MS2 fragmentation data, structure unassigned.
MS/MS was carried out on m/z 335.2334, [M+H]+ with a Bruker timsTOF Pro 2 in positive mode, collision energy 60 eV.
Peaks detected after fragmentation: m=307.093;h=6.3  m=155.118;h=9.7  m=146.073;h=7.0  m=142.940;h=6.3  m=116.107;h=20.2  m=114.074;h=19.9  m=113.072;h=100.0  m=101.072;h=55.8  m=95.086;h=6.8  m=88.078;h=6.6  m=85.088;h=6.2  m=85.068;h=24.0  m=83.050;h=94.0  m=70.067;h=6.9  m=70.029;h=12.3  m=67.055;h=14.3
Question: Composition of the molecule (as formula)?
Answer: C19H30N2O3
Question: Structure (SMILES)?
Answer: CN(C(=O)NCCOc1ccccc1C(C)(C)C)C1CCOCC1
